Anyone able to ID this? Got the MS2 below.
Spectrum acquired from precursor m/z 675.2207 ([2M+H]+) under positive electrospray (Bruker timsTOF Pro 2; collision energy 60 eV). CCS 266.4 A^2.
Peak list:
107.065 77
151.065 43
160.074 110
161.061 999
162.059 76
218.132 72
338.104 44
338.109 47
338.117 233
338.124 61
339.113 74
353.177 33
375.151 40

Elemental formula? C18H15N3O4
What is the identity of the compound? N-[4-(5-oxo-4,5-dihydro-1,2,4-oxadiazol-3-yl)phenyl]-4-(prop-2-en-1-yloxy)benzamide
2D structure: C(=O)(Nc1ccc(-c2noc(=O)[nH]2)cc1)c1ccc(OCC=C)cc1
